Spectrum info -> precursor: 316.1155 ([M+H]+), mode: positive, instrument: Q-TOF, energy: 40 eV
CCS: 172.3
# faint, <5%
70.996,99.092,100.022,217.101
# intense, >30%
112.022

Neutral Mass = 315.1075
Formula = C13H21N3O2S2
Precursor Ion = C13H22N3O2S2+
Smiles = Cc1ncc(CN2CCN(S(=O)(=O)CC3CC3)CC2)s1
